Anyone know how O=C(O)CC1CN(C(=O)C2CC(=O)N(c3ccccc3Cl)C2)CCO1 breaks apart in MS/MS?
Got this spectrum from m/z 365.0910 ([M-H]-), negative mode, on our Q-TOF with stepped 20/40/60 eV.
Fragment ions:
90.034 | 28 C6H4N-
99.009 | 58 C4H3O3-
126.012 | 196 C6H5ClN-
138.056 | 21 C7H8NO2-
142.052 | 69 C6H8NO3-
144.067 | 71 C6H10NO3-
182.082 | 53 C9H12NO3-
194.037 | 118 C10H9ClNO-
194.083 | 48 C10H12NO3-
220.017 | 417 C11H7ClNO2-
238.027 | 425
321.101 | 102 C16H18ClN2O3-
365.090 | 999 C17H18ClN2O5-
